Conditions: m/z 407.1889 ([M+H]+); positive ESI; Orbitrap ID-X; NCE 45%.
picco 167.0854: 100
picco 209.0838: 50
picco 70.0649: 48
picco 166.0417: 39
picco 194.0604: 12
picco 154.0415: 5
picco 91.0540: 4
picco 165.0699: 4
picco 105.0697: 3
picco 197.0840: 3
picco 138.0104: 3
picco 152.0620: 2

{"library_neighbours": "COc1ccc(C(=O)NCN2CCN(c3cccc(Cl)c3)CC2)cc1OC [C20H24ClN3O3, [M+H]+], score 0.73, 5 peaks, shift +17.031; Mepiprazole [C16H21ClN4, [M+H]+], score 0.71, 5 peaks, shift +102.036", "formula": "C25H27ClN2O", "fragments": "209.0838 C11H14ClN2+, 167.0854 C13H11+, 70.0649 C4H8N+", "class": "Benzenoids > Benzene and substituted derivatives > Diphenylmethanes", "groups": "alcohol, tertiary amine, aniline nitrogen, benzene ring, piperazine, aryl chloride", "smiles": "c1ccc(N2CCN(CC(O)C(c3ccccc3)c3ccccc3)CC2)cc1Cl"}
